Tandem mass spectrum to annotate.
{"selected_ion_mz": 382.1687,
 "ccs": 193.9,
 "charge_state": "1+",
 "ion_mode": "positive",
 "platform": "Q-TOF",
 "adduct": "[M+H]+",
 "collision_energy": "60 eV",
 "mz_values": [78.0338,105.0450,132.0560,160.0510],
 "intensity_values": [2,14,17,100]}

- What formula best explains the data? C20H20FN5O2
- Structure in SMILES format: Cc1ccn2ncc(C(=O)N3CCN(C(=O)c4ccc(C)c(F)c4)CC3)c2n1
- Identified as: 1-(3-fluoro-4-methylbenzoyl)-4-{5-methylpyrazolo[1,5-a]pyrimidine-3-carbonyl}piperazine
